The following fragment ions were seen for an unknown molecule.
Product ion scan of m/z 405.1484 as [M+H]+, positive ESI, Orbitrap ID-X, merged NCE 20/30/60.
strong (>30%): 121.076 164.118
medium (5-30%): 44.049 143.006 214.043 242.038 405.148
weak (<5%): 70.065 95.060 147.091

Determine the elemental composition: C20H22ClFN4O2. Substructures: amide, aniline nitrogen, benzene ring, pyridine, piperazine, aryl fluoride, aryl chloride. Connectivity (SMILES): CC(NC(=O)Cc1c(F)cccc1Cl)C(=O)N1CCN(c2ccccn2)CC1. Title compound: 2-(2-CHLORO-6-FLUOROPHENYL)-N-{1-OXO-1-[4-(PYRIDIN-2-YL)PIPERAZIN-1-YL]PROPAN-2-YL}ACETAMIDE.
